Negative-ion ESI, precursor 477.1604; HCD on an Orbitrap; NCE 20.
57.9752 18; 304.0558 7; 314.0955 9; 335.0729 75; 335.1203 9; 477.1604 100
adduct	[M-H]-
formula	C25H26N4O4S
precursor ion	C25H25N4O4S-
fragments	304.0558 C17H10N3OS-; 57.9752 CNS-
groups	amide; methoxy; thioether; benzene ring; indole; pyrimidine
smiles	c1(SCC(=O)NCC2CCCO2)nc2c([nH]c3ccccc32)c(=O)n1-c1cc(C)ccc1OC
